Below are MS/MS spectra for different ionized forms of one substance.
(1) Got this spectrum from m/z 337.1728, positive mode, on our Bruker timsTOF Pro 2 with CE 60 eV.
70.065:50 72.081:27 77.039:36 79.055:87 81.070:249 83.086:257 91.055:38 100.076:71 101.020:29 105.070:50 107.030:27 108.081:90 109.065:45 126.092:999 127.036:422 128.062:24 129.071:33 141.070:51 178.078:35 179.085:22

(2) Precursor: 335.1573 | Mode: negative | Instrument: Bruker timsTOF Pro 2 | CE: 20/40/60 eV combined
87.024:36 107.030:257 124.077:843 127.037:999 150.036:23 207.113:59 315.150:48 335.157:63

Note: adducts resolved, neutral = 336.1655 from 337.1728 as [M+H]+; 336.1646 from 335.1573 as [M-H]-.
Q: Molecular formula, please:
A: C18H22F2N2O2
Q: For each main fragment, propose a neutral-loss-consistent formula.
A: from the [M+H]+ precursor, 127.036 C7H5F2+; 126.092 C7H12NO+; 108.081 C7H10N+; 83.086 C6H11+; 81.070 C6H9+
Q: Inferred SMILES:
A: O=C(Cc1cc(F)ccc1F)NC1CCCC(C(=O)NC2CC2)C1
